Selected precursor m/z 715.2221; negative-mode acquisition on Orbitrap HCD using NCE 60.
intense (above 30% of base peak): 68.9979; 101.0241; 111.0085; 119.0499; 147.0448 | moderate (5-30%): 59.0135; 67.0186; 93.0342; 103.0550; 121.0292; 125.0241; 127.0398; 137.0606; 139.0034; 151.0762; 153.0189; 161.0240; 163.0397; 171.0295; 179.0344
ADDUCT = [M+HCOO]-
FORMULA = C34H38O14
PRECURSOR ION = C35H39O16-
FRAGMENTS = 147.0448 C9H7O2-; 119.0499 C8H7O-; 111.0085 C5H3O3-
CLASS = Lipids and lipid-like molecules > Prenol lipids > Terpene glycosides
GROUPS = ester; phenol; alcohol; methoxy; glycoside; benzene ring
SMILES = C(=CC(=O)OCC=C1C(OC2OC(CO)C(O)C(O)C2O)OC=C(C(=O)OC)C1CC(=O)OCCc1ccc(O)cc1)c1ccccc1
